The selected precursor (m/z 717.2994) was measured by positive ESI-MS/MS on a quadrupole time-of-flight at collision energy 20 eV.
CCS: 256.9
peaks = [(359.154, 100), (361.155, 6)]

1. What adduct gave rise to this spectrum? [2M+H]+
2. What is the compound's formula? C18H22N4O2S
